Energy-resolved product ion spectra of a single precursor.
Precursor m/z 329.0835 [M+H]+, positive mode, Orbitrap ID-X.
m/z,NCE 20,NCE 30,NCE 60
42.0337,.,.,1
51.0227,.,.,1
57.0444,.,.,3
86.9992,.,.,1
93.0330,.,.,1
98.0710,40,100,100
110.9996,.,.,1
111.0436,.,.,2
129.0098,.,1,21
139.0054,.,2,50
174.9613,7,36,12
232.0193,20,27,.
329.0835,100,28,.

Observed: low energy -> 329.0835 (C13H18ClN4O2S+) base peak; high energy -> 98.0710 (C4H8N3+) base peak.
Fragments	232.0193 C9H11ClNO2S+; 174.9613 C6H4ClO2S+; 98.0710 C4H8N3+
Formula	C13H17ClN4O2S
Smiles	Cc1nc(C)n(C(C)CNS(=O)(=O)c2ccc(Cl)cc2)n1
